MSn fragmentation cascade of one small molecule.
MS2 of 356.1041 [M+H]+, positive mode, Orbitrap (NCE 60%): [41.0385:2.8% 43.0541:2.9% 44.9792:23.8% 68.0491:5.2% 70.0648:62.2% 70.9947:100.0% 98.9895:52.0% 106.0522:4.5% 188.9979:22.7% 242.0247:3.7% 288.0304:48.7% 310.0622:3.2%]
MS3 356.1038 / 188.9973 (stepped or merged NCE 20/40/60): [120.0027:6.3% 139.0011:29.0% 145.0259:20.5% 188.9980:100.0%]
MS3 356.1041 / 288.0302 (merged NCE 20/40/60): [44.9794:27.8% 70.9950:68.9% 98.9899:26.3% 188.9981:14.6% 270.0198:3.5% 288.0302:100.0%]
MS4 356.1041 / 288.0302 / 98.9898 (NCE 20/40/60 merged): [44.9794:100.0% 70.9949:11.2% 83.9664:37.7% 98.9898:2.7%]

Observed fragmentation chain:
C16H17F3N3OS+, minus CH9FN2 gives C15H8F2NOS+
{"formula": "C16H16F3N3OS", "smiles": "Cc1sc(-c2ccc(C(F)(F)F)cc2)nc1C(=O)N1CCC(N)C1"}
